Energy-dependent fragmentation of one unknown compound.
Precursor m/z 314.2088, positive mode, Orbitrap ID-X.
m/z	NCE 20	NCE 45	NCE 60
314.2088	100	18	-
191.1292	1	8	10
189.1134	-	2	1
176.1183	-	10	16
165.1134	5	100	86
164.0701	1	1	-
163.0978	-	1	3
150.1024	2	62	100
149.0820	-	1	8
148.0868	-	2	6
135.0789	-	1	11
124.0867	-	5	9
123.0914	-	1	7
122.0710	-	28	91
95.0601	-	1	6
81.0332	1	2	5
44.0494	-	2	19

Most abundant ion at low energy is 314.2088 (C16H24N7+); at high energy it is 150.1024 (C8H12N3+).
{"adduct": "[M+H]+", "fragments": "191.1292 C10H15N4+, 176.1183 C10H14N3+, 165.1134 C8H13N4+, 150.1024 C8H12N3+, 135.0789 C7H9N3+, 122.0710 C6H8N3+, 44.0494 C2H6N+", "formula": "C16H23N7", "smiles": "CCc1cnc(N2CCN(c3ccc(N(C)C)nn3)CC2)nc1"}
